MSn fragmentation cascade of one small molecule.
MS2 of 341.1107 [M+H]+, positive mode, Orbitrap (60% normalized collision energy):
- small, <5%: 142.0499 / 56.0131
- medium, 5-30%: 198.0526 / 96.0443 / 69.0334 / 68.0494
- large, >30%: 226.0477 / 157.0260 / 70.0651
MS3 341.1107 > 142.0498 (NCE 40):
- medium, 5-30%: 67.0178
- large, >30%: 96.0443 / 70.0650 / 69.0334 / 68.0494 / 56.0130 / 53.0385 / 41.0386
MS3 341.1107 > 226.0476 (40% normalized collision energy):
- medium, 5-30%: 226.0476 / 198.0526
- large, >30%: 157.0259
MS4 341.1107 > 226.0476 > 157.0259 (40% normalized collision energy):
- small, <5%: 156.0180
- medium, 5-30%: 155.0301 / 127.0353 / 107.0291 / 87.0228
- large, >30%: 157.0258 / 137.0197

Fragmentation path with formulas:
C16H16F3N2O3+ -(C10H8F3N)-> C6H8NO3+
C16H16F3N2O3+ -(C5H9NO2)-> C11H7F3NO+
1. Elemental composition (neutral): C16H15F3N2O3
2. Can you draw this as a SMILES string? Cn1c(C(=O)N2CCC(C(=O)O)C2)cc2cc(C(F)(F)F)ccc21
